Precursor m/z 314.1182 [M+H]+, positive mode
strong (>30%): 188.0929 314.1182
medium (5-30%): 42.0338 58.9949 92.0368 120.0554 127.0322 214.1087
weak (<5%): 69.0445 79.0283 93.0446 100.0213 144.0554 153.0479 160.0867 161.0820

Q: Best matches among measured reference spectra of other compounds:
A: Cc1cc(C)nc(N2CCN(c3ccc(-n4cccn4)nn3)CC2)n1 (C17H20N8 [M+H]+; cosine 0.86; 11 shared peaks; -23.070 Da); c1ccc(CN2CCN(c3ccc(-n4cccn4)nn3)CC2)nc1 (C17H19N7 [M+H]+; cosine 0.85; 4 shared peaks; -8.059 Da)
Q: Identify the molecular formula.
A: C14H15N7S
Q: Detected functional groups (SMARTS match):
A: piperazine; pyrazole; thiazole
Q: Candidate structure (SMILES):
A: c1cnn(-c2ccc(N3CCN(c4nccs4)CC3)nn2)c1
Q: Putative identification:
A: 3-(1H-pyrazol-1-yl)-6-[4-(1,3-thiazol-2-yl)piperazin-1-yl]pyridazine
Q: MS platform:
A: Orbitrap ID-X, MSn scans merged into one pseudo-MS2
Q: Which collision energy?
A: merged NCE 20/40/45/60
